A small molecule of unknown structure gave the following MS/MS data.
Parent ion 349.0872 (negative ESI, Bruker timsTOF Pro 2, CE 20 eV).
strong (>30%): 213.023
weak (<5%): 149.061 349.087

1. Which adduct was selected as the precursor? [M-H]-
2. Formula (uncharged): C16H18N2O5S
3. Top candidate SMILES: Cc1noc(C2CC2)c1NS(=O)(=O)c1ccc2c(c1)OCCCO2
